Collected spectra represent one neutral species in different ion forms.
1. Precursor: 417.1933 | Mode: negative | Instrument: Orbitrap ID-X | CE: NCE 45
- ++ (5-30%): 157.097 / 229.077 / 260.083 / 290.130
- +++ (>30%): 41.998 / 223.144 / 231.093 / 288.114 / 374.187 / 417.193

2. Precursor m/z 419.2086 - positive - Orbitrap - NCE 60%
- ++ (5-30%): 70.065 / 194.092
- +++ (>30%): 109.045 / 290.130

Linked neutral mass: 418.2006 from 417.1933 as [M-H]-, 418.2013 from 419.2086 as [M+H]+
1. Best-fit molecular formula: C21H27FN4O4
2. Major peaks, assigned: from the [M+H]+ precursor, 290.130 C15H17FN3O2+; 194.092 C9H12N3O2+; 109.045 C7H6F+; 70.065 C4H8N+
3. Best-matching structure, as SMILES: O=C(CN1CCC2(CC1)NC(=O)N(Cc1ccc(F)cc1)C2=O)NCC1CCCO1
